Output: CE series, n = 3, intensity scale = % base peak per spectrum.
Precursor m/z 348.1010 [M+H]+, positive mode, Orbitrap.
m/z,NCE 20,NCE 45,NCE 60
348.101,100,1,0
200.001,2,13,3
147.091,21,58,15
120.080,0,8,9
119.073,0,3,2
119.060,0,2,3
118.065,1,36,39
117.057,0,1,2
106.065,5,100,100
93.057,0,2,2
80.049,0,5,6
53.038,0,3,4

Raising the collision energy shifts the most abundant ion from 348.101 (C16H18N3O4S+) to 106.065 (C7H8N+).
Fragments	200.001 C7H6NO4S+, 147.091 C9H11N2+, 118.065 C8H8N+, 106.065 C7H8N+
Formula	C16H17N3O4S
Smiles	Cc1cccc([N+](=O)[O-])c1S(=O)(=O)N1CCC(c2ccccn2)C1
